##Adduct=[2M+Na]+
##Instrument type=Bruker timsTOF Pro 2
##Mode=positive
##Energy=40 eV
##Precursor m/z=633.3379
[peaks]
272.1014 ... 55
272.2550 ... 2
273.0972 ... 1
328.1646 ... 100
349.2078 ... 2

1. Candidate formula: C16H23N3O3
2. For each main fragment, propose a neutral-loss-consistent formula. 272.1014 C12H15N3NaO3+
3. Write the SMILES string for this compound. CC1CN(C)C(=O)CN1C(=O)c1ccc(OC(C)(C)C)cn1
4. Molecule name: 4-[5-(tert-butoxy)pyridine-2-carbonyl]-1,5-dimethylpiperazin-2-one
